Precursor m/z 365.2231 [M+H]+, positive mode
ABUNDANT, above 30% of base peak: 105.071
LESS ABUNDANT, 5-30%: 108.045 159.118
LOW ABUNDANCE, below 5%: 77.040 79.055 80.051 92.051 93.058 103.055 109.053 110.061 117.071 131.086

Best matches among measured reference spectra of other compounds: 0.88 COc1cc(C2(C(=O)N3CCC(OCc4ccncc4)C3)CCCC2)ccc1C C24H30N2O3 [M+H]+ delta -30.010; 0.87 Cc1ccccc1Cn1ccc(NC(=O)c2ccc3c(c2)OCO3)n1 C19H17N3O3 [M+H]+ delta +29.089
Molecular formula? C23H28N2O2
Neutral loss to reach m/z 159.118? C11H14N2O2
Any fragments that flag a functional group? 77.040 = phenyl
Resolved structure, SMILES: Cc1cccc(C2(C(=O)N3CCC(OCc4ccncc4)C3)CCCC2)c1
Name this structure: 4-[({1-[1-(3-methylphenyl)cyclopentanecarbonyl]pyrrolidin-3-yl}oxy)methyl]pyridine
Instrument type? Bruker timsTOF Pro 2
Which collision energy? 60 eV
CCS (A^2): 188.3
